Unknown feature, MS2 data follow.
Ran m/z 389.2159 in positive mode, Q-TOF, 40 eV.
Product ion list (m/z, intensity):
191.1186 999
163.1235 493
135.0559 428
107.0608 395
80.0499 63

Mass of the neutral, [M+H]+ basis: 389.2159 - 1.0073 = 388.2086 Da
Within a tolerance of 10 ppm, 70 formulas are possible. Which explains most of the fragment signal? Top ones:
C18H27F3N4O2 0.0 ppm, 100%
C16H24N10O2 +0.7 ppm, 100%
C21H26F2N4O +3.0 ppm, 100%
C15H28N6O6 +4.1 ppm, 100%
Fragment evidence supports C21H26F2N4O and C16H24N10O2 equally; accepted formula C21H26F2N4O at +3.0 ppm with RDBE 10.
Taking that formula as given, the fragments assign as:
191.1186 C11H15N2O+, loss of C10H12F2N2
163.1235 C10H15N2+, loss of C11H12F2N2O
135.0559 C7H7N2O+, loss of C14H20F2N2
107.0608 C6H7N2+, loss of C15H20F2N2O
80.0499 C5H6N+, loss of C16H21F2N3O
Conclusion: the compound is CC(C)Cn1ncc(C(=O)NC2CCN(c3ccc(F)cc3F)C2)c1C1CC1, formula C21H26F2N4O.
